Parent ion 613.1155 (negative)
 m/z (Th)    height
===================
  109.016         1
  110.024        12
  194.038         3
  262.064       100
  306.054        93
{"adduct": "[2M-H]-", "formula": "C15H14ClNO4", "groups": "carboxylic acid, amide, benzene ring, furan, aryl chloride", "smiles": "O=C(O)c1ccc(C(=O)NCCCc2ccccc2Cl)o1", "instrument": "Bruker timsTOF Pro 2", "collision_energy": "20/40/60 eV combined", "ccs": "240.7"}
